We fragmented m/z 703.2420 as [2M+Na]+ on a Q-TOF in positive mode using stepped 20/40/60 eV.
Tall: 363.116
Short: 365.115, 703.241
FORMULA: C16H21FN2O3S
